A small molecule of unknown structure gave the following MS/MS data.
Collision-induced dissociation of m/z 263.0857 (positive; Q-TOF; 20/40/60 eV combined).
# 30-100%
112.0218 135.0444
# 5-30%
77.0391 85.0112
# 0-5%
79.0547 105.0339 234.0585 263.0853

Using [M+H]+, the arithmetic 263.0857 - 1.0073 gives 262.0784 Da for M.
Exam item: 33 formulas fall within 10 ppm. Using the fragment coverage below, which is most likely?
C10H15FN2O3S -1.2 ppm, 99%
C13H14N2O2S +3.1 ppm, 100%
C8H15ClN6S +6.4 ppm, 69%
Parsimony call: C13H14N2O2S (+3.1 ppm, RDBE 8) beats C10H15FN2O3S, which covers the fragments equally but needs more heteroatom kinds.
Fragment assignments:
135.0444 C8H7O2+, loss of C5H8N2S
112.0218 C5H6NS+, loss of C8H9NO2
105.0339 C7H5O+, loss of C6H10N2OS
79.0547 C6H7+, loss of C7H8N2O2S
77.0391 C6H5+, loss of C7H10N2O2S; phenyl
Q: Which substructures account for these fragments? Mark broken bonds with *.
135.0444 *Cc1cccc2c1OCO2
112.0218 *Cc1scnc1C
Compound: [(1,3-dioxaindan-4-yl)methyl][(4-methyl-1,3-thiazol-5-yl)methyl]amine. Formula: C13H14N2O2S. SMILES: Cc1ncsc1CNCc1cccc2c1OCO2.
